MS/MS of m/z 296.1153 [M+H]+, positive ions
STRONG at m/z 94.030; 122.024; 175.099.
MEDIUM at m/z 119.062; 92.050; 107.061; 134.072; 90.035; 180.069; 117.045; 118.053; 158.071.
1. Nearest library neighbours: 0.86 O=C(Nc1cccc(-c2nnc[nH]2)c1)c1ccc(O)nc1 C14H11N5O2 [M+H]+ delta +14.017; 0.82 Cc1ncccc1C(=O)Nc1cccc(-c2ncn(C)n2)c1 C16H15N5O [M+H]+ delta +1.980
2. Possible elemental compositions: C13H18N3O3P (-1.9 ppm), C15H13N5O2 (+3.7 ppm), C7H18ClN9S (-4.8 ppm); 30 CHNOPSFCl formulas within 10 ppm
3. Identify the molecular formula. C15H13N5O2
4. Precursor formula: C15H14N5O2+
5. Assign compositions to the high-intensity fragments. 175.099 C9H11N4+, 122.024 C6H4NO2+, 94.030 C5H4NO+
6. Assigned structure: Cc1nc(-c2cccc(NC(=O)c3cccnc3O)c2)n[nH]1
7. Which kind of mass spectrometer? Bruker timsTOF Pro 2
8. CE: 60 eV
9. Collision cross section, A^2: 173.0
